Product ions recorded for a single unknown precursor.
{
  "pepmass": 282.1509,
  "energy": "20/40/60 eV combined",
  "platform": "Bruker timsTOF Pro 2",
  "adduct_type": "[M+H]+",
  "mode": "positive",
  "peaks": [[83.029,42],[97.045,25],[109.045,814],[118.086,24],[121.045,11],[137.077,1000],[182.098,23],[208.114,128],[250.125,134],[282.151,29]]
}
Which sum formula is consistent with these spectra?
C15H20FNO3
What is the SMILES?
COC(=O)CC(C)NC(=O)C(C)(C)c1ccc(F)cc1
